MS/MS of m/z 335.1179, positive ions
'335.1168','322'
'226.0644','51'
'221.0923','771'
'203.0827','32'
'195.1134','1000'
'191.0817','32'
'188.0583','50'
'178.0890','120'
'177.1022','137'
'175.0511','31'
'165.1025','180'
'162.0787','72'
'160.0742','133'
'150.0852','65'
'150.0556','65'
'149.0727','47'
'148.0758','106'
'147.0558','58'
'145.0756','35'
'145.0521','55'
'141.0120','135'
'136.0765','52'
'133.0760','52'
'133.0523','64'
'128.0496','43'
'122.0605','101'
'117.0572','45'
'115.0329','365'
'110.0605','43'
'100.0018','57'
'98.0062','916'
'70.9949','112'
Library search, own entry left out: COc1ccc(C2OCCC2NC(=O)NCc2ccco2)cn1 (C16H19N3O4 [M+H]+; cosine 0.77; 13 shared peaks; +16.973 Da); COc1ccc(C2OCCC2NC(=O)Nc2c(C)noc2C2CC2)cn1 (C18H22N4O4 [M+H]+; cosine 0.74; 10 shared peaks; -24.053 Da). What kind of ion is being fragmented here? [M+H]+. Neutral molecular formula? C15H18N4O3S. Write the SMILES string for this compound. COc1ccc(C2OCCC2NC(=O)NCc2cscn2)cn1. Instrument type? Bruker timsTOF Pro 2. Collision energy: stepped 20/40/60 eV. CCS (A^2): 172.1.
